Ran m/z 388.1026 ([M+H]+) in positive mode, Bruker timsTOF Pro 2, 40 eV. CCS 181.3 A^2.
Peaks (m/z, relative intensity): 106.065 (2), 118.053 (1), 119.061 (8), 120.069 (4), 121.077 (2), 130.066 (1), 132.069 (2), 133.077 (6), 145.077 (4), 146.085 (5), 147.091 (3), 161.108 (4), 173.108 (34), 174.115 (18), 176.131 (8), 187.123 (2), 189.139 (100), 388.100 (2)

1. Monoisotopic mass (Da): 387.0946
2. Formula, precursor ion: C19H23BrN3O+
3. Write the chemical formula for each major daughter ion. 189.139 C12H17N2+; 174.115 C11H14N2+; 173.108 C11H13N2+
4. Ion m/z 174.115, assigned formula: C11H14N2+
5. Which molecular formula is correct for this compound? C19H22BrN3O
6. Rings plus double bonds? 10
7. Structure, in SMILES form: O=C(CNc1ccccc1N1CCCCC1)Nc1ccccc1Br
